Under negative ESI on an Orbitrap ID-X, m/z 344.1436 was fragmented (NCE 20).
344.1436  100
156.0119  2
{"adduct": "[M-H]-", "candidate_formulas": "C18H23N3O2S (-0.6 ppm), C9H25FN7O2PS (-1.0 ppm), C18H20F5N (-2.1 ppm), C19H24NO3P (+4.3 ppm), C13H18F3N7O (-4.7 ppm); 28 CHNOPSFCl formulas within 5 ppm", "formula": "C18H23N3O2S", "groups": "sulfonamide, benzene ring, pyridine, piperidine", "smiles": "Cc1cc(N2CCC(CNS(=O)(=O)c3ccccc3)CC2)ccn1"}
